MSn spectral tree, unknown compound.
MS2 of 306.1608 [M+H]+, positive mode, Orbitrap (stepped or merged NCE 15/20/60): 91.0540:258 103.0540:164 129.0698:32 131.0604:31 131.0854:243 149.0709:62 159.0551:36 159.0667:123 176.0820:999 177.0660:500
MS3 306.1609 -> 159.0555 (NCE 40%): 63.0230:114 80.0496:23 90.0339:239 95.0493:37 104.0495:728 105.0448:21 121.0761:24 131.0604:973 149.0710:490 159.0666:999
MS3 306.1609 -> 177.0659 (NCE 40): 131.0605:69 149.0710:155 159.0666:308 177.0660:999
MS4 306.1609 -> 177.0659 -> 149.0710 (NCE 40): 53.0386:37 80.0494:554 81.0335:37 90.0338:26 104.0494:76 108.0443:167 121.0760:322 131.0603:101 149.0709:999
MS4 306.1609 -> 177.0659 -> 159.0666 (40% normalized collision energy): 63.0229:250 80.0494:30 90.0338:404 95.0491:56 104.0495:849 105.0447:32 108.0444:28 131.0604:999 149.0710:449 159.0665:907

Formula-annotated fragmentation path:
C19H20N3O+ -(C10H13N)-> C9H7N2O+
{"formula": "C19H19N3O", "name": "2-methyl-N-(1-phenylcyclobutyl)-1H-1,3-benzodiazole-4-carboxamide", "smiles": "Cc1nc2c(C(=O)NC3(c4ccccc4)CCC3)cccc2[nH]1"}
